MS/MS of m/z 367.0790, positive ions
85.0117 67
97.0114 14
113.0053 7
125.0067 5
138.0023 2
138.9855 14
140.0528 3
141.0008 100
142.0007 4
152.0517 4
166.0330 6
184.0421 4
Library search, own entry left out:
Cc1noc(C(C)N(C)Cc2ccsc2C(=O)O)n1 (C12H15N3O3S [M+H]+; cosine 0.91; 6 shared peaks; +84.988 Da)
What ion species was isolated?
[M+H]+
Exact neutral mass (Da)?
366.0708
Formulas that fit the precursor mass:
C16H18N2O4S2 (+2.5 ppm), C17H17ClFN2O2P (+4.7 ppm), C11H19ClN6O2S2 (+4.9 ppm), C9H17ClF2N4O7 (-10.0 ppm); 160 CHNOPSFCl formulas within 10 ppm
What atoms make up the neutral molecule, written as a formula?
C16H18N2O4S2
Exercise: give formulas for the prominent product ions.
141.0008 C6H5O2S+; 97.0114 C5H5S+; 85.0117 C4H5S+
Structural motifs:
carboxylic acid, tertiary amine, sulfonamide, benzene ring, piperazine, thiophene
What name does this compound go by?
3-{[4-(benzenesulfonyl)piperazin-1-yl]methyl}thiophene-2-carboxylic acid
Annotation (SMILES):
N1(Cc2ccsc2C(=O)O)CCN(S(=O)(=O)c2ccccc2)CC1
Instrument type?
Bruker timsTOF Pro 2
CE:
60 eV
CCS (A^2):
182.0
